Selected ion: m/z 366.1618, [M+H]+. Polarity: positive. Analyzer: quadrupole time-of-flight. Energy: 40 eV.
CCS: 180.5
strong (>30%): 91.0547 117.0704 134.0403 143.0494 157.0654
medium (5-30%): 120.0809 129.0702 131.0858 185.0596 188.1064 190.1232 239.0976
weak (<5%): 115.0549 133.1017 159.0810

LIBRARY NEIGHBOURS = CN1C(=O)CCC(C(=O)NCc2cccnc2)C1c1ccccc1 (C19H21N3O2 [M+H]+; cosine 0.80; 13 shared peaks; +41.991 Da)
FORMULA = C21H20FN3O2
SMILES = CN1C(=O)CCC(C(=O)NCc2cc(C#N)ccc2F)C1c1ccccc1
